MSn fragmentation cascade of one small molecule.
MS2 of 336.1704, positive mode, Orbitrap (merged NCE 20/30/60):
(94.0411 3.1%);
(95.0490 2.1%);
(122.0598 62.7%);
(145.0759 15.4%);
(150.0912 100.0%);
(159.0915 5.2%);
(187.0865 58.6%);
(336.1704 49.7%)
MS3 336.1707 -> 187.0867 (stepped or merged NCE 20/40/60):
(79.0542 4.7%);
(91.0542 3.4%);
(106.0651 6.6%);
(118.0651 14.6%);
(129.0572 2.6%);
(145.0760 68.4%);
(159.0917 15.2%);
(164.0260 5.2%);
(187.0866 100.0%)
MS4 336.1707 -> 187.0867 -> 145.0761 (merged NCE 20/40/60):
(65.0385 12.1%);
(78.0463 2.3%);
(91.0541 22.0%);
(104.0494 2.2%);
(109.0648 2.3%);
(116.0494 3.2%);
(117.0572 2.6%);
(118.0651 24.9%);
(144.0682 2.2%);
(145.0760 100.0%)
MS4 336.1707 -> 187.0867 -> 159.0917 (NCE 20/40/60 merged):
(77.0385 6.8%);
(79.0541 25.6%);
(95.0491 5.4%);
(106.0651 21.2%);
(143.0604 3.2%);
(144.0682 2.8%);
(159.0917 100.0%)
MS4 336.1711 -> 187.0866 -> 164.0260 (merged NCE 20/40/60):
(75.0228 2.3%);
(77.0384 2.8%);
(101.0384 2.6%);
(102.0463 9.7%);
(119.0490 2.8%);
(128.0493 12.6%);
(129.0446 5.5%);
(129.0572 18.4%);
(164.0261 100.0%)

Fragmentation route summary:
C20H22N3O2+ -(C9H11NO)-> C11H11N2O+ -(C2H2O)-> C9H9N2+
C20H22N3O2+ -(C9H11NO)-> C11H11N2O+ -(CO)-> C10H11N2+
Question: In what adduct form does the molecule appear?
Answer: [M+H]+
Question: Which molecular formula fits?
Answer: C20H21N3O2
Question: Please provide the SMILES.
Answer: CCOc1ccc(N2CC(c3nc4ccc(C)cc4[nH]3)CC2=O)cc1
